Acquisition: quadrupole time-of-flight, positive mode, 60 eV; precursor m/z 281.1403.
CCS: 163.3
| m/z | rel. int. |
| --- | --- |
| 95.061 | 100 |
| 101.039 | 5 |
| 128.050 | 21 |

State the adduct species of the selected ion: [M+H]+
Proposed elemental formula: C16H16N4O
DBE: 11
Structure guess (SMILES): CN(Cc1nccn1C)C(=O)c1ccc2ccccc2n1
